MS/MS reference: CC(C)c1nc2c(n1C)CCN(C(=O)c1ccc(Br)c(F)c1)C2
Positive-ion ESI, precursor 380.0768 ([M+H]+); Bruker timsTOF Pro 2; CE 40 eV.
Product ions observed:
LOW (up to 5%): m/z 148.1007	172.9406	351.0496
MID (5 to 30%): m/z 163.1237
HIGH (over 30%): m/z 151.1238	200.9355	380.0775
CCS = 187.5
